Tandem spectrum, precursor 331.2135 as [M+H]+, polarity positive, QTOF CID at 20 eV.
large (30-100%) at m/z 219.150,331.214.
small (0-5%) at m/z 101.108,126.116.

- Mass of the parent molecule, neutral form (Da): 330.2056
- Empirical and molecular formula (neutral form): C18H26N4O2
- Anyone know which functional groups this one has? tertiary amine, benzene ring, piperazine
- Structure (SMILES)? CC(C)c1nnc(CN2CCN(CCOc3ccccc3)CC2)o1
